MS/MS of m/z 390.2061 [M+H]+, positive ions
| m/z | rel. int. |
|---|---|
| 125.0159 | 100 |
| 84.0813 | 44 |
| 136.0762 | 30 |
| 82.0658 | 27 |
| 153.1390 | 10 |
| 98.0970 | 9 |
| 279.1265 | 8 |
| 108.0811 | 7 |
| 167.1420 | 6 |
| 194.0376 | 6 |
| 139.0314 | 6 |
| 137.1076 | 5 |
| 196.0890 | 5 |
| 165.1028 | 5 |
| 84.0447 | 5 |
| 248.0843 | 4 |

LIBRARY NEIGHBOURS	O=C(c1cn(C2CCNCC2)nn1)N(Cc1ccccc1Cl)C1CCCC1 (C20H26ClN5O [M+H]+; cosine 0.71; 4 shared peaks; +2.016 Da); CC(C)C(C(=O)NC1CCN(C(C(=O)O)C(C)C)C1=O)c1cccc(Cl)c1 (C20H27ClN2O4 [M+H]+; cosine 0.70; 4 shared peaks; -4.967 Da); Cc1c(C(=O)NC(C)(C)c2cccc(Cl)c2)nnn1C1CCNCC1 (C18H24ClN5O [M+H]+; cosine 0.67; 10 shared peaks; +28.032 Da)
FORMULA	C20H28ClN5O
PRECURSOR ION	C20H29ClN5O+
DIAGNOSTIC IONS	125.0159 = chlorobenzyl; 84.0813 = tetrahydropyridinium (piperidine type)
SMILES	Cc1c(C(=O)N(C)C(c2ccccc2Cl)C(C)C)nnn1C1CCNCC1
INSTRUMENT	Bruker timsTOF Pro 2
COLLISION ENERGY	40 eV
CCS	197.9
